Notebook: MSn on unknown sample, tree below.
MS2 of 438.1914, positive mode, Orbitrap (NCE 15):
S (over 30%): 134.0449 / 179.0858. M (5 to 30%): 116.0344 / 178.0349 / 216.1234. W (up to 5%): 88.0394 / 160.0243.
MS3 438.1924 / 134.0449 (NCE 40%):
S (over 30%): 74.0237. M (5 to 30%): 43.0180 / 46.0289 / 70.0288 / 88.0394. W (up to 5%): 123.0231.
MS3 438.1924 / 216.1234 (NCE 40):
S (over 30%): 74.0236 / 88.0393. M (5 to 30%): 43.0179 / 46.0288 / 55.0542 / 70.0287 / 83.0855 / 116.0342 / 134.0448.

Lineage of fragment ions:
C25H28NO6+, minus C21H20O2 gives C4H8NO4+
C25H28NO6+, minus C15H10O2 gives C10H18NO4+
Adduct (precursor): [M+H]+. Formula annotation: C25H27NO6. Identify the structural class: Carboxylic acids and derivatives / Amino acids, peptides, and analogues. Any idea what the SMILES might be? O=C(CC(NC(=O)OCC1c2ccccc2-c2ccccc21)C(=O)O)OC1CCCCC1. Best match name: Fmoc-Asp(OcHex)-OH.
